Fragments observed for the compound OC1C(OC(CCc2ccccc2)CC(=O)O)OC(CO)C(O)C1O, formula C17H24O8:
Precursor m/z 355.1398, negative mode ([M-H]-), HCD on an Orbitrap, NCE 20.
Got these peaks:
Mz: 59.0135 | intensity: 69; Mz: 71.0135 | intensity: 48; Mz: 89.0241 | intensity: 100; Mz: 101.0241 | intensity: 52; Mz: 113.0242 | intensity: 32; Mz: 119.0348 | intensity: 48; Mz: 131.0348 | intensity: 7; Mz: 143.0349 | intensity: 13
Mz: 161.0455 | intensity: 10; Mz: 175.0762 | intensity: 98; Mz: 179.0559 | intensity: 20; Mz: 355.1398 | intensity: 7
